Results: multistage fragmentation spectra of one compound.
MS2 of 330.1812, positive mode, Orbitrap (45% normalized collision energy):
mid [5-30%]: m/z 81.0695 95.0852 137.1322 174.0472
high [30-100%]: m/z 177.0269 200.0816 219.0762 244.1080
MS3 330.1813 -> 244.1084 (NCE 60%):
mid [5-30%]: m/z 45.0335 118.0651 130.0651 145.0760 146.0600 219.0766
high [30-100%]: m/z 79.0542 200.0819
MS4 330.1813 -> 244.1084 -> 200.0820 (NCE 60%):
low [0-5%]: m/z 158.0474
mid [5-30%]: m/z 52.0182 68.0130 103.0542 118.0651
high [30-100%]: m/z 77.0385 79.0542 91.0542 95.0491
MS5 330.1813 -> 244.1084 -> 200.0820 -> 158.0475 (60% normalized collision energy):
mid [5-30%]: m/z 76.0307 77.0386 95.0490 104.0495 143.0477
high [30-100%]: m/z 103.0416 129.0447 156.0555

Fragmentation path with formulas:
C18H24N3O3+ -(C5H10O)-> C13H14N3O2+ -(C2H4O)-> C11H10N3O+ -(C2H4N)-> C9H6N2O+
{"adduct": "[M+H]+", "formula": "C18H23N3O3", "smiles": "O=C(c1cc(=O)n(-c2ccc(C)cc2)[nH]1)N1CCOCC1(C)CC"}
